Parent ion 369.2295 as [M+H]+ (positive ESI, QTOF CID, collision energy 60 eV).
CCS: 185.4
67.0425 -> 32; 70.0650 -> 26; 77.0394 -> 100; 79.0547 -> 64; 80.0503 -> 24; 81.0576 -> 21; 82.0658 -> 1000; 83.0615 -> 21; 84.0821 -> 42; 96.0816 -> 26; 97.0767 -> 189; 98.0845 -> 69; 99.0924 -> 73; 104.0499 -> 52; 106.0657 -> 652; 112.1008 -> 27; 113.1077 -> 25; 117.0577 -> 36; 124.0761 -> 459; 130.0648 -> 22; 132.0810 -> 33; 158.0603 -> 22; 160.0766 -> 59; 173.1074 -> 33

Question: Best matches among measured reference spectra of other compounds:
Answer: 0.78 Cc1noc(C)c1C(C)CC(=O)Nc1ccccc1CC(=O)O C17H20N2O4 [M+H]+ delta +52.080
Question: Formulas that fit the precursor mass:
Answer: C14H28N10S (+0.8 ppm), C21H28N4O2 (+2.7 ppm), C18H38ClO3P (-6.8 ppm), C14H33FN6S2 (+8.2 ppm); 38 CHNOPSFCl formulas within 10 ppm
Question: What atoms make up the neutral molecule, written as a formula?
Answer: C21H28N4O2
Question: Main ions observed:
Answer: 124.0761 C7H10NO+, 106.0657 C7H8N+, 99.0924 C5H11N2+, 98.0845 C5H10N2+, 97.0767 C5H9N2+, 82.0658 C5H8N+, 79.0547 C6H7+, 77.0394 C6H5+
Question: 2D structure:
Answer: Cc1noc(C)c1CCN1CCN(C2CCN(c3ccccc3)C2=O)CC1
